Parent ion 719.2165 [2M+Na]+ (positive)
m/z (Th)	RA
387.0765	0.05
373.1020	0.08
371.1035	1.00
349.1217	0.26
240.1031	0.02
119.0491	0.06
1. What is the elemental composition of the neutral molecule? C17H20N2O4S
2. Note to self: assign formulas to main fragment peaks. 371.1035 C17H20N2NaO4S+; 119.0491 C8H7O+
3. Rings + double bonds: 9
4. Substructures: amide, methoxy, sulfonamide, benzene ring
5. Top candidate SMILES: COc1ccc(NC(=O)c2cccc(C)c2)cc1S(=O)(=O)N(C)C
6. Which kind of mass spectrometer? Bruker timsTOF Pro 2
7. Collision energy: stepped 20/40/60 eV
8. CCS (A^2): 259.1
